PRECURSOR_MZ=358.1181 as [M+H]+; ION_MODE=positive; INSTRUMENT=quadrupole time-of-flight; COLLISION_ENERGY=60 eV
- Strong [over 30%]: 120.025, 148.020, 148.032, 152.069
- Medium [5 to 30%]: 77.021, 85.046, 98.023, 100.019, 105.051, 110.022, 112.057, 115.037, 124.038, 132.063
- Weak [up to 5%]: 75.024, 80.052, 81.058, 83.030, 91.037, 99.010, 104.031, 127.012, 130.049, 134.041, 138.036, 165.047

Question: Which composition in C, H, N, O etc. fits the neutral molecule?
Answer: C16H15F4N3O2
Question: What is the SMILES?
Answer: CC(=O)N1CC(NC(=O)c2ccc(F)c(C#N)c2)CCC1C(F)(F)F
